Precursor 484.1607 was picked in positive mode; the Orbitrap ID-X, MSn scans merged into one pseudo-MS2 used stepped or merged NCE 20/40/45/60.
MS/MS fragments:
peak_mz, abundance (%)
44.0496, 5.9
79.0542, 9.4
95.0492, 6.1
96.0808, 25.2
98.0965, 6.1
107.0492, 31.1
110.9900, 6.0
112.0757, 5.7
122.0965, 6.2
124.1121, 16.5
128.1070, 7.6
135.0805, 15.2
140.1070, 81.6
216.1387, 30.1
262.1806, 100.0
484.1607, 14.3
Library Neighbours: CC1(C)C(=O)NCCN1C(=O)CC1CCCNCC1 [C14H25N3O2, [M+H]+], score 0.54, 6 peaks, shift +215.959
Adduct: [M]+
Formula: C26H30NO4S2+
Groups: ester, alcohol, quaternary ammonium, benzene ring, piperidine, thiophene
Smiles: O=C(OC1C[N+]2(CCCOc3ccccc3)CCC1CC2)C(O)(c1cccs1)c1cccs1
Name: Aclidinium
